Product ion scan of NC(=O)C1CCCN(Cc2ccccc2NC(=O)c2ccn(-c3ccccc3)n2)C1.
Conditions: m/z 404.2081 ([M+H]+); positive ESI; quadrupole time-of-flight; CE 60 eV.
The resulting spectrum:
strong (>30%): 132.0450 [C8H6NO+] 157.0766 [C10H9N2+] 171.0560 [C10H7N2O+]
medium (5-30%): 77.0394 [C6H5+] 104.0501 [C7H6N+] 116.0498 [C8H6N+] 117.0575 [C8H7N+] 130.0656 [C9H8N+] 142.0529 [C9H6N2+]
weak (<5%): 84.0818 [C5H10N+] 128.0560 156.0688 [C10H8N2+] 276.1135 [C17H14N3O+]
